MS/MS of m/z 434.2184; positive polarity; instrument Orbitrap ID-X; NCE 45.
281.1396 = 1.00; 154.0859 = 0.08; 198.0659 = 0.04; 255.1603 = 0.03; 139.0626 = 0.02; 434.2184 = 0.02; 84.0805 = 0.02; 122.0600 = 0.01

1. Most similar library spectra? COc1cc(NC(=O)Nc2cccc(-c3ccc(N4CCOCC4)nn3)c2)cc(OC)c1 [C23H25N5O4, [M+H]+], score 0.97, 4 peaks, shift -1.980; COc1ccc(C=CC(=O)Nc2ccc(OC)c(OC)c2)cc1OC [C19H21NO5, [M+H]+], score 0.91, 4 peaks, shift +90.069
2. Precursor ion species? [M+H]+
3. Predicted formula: C24H27N5O3
4. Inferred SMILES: COc1ccc(NC(=O)Nc2cccc(-c3ccc(N4CCCCC4)nn3)c2)c(OC)c1
5. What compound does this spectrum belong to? 3-(2,4-DIMETHOXYPHENYL)-1-{3-[6-(PIPERIDIN-1-YL)PYRIDAZIN-3-YL]PHENYL}UREA
